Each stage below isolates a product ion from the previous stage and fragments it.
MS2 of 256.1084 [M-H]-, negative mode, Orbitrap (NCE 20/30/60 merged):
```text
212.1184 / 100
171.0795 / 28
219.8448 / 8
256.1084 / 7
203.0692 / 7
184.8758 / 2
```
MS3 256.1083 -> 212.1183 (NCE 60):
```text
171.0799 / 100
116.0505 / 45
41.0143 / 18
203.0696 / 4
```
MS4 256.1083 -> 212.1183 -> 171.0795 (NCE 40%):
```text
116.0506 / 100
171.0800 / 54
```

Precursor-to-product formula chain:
C14H14N3O2- -(CO2)-> C13H14N3- -(C3H5)-> C10H9N3-
1. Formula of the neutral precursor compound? C14H15N3O2
2. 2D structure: Cc1cccc(-c2nnc3n2CC(C(=O)O)CC3)c1
